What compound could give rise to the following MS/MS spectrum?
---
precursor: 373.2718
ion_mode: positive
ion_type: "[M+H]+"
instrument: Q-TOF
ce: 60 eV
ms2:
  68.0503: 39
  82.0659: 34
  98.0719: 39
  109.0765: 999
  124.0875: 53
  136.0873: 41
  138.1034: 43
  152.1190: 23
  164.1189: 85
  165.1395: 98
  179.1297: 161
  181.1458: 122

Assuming [M+H]+, what neutral mass results? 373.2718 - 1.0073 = 372.2645 Da.
formula_candidates=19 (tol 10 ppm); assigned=C20H32N6O; error=+2.1 ppm; rdbe=8
Taking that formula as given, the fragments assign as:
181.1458 C9H17N4+, loss of C11H16N2O
179.1297 C9H15N4+, loss of C11H18N2O
165.1395 C10H17N2+, loss of C10H16N4O
164.1189 C9H14N3+, loss of C11H19N3O
138.1034 C7H12N3+, loss of C13H21N3O
124.0875 C6H10N3+, loss of C14H23N3O
109.0765 C6H9N2+, loss of C14H24N4O
Identified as CCc1nc(C2CCN(C(=O)Cc3c(C)nn(CC(C)C)c3C)CC2)n[nH]1 (molecular formula C20H32N6O).
